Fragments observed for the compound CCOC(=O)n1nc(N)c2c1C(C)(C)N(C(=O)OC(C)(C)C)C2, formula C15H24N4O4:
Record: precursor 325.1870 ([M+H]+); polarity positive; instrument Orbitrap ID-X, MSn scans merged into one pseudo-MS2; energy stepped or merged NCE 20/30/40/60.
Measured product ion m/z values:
HIGH [above 30% of base peak] at m/z 58.0650,96.0555,124.0868,197.1031,241.0931,269.1243.
MID [5-30%] at m/z 42.0338,43.0291,52.0182,79.0290,136.0868,153.1133.
